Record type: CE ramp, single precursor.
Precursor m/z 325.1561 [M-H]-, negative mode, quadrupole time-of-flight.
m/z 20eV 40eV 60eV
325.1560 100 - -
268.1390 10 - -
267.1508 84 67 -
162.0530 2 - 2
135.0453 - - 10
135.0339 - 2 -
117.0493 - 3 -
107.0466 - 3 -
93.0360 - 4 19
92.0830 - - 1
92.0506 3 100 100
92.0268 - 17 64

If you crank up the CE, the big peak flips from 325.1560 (C19H21N2O3-) to 92.0506 (C6H6N-).
FRAGMENTS	267.1508 C17H19N2O-, 135.0453 C8H7O2-, 93.0360 C6H5O-, 92.0506 C6H6N-, 92.0268 C6H4O-
FORMULA	C19H22N2O3
SMILES	CC(CCc1ccccc1)NC(=O)c1ccc(OCC(N)=O)cc1
